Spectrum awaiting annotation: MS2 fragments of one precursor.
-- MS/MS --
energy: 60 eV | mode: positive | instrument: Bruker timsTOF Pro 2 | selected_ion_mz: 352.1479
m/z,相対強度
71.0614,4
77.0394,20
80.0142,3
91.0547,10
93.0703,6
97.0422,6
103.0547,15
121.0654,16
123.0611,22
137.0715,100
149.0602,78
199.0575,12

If [M+H]+ is correct, the neutral compound is 352.1479 - 1.0073 = 351.1406 Da.
Considering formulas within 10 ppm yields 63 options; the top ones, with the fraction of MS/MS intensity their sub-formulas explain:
C14H20F3N3O4 +0.1 ppm, 100%
C10H19F2N9OS +1.4 ppm, 100%
C17H19F2N3O3 +3.3 ppm, 100%
C10H22N7O5P -3.9 ppm, 100%
Coverage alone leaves C17H19F2N3O3 and C14H20F3N3O4 tied. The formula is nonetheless C17H19F2N3O3 (+3.3 ppm, RDBE 9).
The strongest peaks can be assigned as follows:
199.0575 C10H9F2O2+, loss of C7H11N3O
149.0602 C9H9O2+, loss of C8H11F2N3O
137.0715 C7H9N2O+, loss of C10H11F2NO2
121.0654 C8H9O+, loss of C9H11F2N3O2
103.0547 C8H7+, loss of C9H13F2N3O3
Compound: Cc1cc(C(=O)NCc2cc3n(n2)CCCO3)cc(C)c1OC(F)F; Formula: C17H19F2N3O3
